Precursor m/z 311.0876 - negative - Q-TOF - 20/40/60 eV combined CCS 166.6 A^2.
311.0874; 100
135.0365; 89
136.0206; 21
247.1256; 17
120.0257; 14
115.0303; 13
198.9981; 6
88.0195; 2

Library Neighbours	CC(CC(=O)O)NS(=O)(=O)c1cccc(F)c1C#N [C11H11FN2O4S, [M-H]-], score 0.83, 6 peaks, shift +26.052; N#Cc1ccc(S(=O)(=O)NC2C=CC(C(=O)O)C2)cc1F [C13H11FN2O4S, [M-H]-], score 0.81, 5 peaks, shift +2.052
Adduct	[M-H]-
Neutral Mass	312.0944
Formula	C14H17FN2O3S
Groups	alcohol; nitrile; sulfonamide; benzene ring; aryl fluoride
Smiles	CC1(CO)CCCC1NS(=O)(=O)c1cccc(F)c1C#N
